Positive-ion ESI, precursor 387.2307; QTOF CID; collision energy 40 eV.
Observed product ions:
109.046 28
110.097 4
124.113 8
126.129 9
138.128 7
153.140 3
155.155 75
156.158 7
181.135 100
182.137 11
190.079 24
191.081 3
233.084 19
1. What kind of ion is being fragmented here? [M+H]+
2. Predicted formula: C20H27FN6O
3. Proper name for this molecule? N-({1-[(3-fluorophenyl)methyl]-1H-1,2,4-triazol-3-yl}methyl)-7-methyl-2,7-diazaspiro[4.5]decane-2-carboxamide
4. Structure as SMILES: CN1CCCC2(CCN(C(=O)NCc3ncn(Cc4cccc(F)c4)n3)C2)C1
